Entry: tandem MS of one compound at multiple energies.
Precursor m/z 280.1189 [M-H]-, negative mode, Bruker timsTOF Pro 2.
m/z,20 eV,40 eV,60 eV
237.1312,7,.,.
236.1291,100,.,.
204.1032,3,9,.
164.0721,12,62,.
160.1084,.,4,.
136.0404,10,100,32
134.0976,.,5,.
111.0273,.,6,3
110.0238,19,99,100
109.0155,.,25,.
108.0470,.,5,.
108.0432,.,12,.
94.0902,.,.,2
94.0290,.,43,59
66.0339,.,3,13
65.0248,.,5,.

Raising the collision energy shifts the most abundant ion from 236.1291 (C13H18NO3-) to 110.0238 (C5H4NO2-).
1. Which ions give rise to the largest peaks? 236.1291 C13H18NO3-; 164.0721 C9H10NO2-; 136.0404 C7H6NO2-; 110.0238 C5H4NO2-; 94.0290 C5H4NO-; 66.0339 C4H4N-
2. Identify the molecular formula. C14H19NO5
3. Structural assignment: COC1(C)CC(NC(=O)c2ccc(C(=O)O)o2)C1(C)C
